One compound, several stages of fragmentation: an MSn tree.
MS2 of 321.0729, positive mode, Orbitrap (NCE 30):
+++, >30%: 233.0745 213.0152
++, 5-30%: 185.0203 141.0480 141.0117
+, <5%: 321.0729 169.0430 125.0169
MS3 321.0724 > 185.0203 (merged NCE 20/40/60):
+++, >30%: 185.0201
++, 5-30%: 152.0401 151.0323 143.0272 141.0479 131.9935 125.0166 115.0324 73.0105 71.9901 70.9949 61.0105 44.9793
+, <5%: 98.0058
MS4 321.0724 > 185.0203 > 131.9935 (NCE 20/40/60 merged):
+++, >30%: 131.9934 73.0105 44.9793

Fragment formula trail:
C15H17N2O2S2+ -(C8H8O2)-> C7H9N2S2+ -(C3H3N)-> C4H6NS2+
adduct	[M+H]+
formula	C15H16N2O2S2
name	2-(2-methoxyphenyl)-5-methyl-3-(5-methyl-1,3-thiazol-2-yl)-1,3-thiazolidin-4-one
smiles	COc1ccccc1C1SC(C)C(=O)N1c1ncc(C)s1
